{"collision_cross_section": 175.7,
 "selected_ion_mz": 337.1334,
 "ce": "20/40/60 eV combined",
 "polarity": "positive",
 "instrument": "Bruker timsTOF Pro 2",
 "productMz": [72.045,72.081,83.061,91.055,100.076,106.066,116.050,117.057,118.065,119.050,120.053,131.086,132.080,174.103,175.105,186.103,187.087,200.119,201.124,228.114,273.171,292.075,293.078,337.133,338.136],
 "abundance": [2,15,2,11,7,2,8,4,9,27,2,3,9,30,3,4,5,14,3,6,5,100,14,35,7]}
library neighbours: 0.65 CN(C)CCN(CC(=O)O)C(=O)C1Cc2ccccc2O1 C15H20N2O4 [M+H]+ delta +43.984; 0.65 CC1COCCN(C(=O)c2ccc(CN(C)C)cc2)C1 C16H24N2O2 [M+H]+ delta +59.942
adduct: [M+H]+
formula: C15H20N4O3S
fragments: 292.075 C13H14N3O3S+; 174.103 C10H12N3+; 72.081 C4H10N+
smiles: Cc1ccccc1-c1nnc(S(=O)(=O)C(C)C(=O)N(C)C)n1C
